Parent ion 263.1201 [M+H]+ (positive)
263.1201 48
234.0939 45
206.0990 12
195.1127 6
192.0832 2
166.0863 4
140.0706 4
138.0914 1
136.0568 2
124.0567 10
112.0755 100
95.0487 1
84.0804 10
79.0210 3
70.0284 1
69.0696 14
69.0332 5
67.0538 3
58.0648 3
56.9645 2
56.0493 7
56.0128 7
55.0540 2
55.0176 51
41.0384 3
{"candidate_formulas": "C11H16F2N2O3 (-0.3 ppm), C12H20FO3P (-2.2 ppm), C13H20ClFO2 (-2.9 ppm), C6H17ClF2N6O (+3.0 ppm), C14H18N2OS (-4.4 ppm); 11 CHNOPSFCl formulas within 5 ppm", "formula": "C11H16F2N2O3", "fragments": "234.0939 C10H14F2NO3+, 206.0990 C9H14F2NO2+, 124.0567 C4H8F2NO+, 112.0755 C6H10NO+, 84.0804 C5H10N+, 69.0696 C5H9+, 56.0128 C2H2NO+, 55.0176 C3H3O+", "diagnostic_ions": "84.0804 = tetrahydropyridinium (piperidine type)", "smiles": "O=C(N1CC(OC(F)F)C1)C1(C)CCC(=O)NC1", "instrument": "Orbitrap ID-X", "collision_energy": "stepped or merged NCE 20/30/60"}
